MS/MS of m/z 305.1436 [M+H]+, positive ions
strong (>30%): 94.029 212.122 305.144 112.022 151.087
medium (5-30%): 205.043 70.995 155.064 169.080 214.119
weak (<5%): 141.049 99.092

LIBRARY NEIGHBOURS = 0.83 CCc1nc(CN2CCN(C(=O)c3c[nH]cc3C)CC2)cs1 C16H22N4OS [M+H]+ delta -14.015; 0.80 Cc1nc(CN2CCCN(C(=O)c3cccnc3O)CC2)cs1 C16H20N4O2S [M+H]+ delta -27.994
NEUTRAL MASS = 304.1358
CANDIDATE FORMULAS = C11H23ClF2N2O3 (-0.7 ppm), C15H20N4OS (+1.8 ppm), C13H25N2O2PS (-3.7 ppm); 31 CHNOPSFCl formulas within 10 ppm
FORMULA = C15H20N4OS
SMILES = Cc1nc(CN2CCCN(C(=O)c3cc[nH]c3)CC2)cs1
INSTRUMENT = Bruker timsTOF Pro 2
COLLISION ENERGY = 20/40/60 eV combined
CCS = 167.1
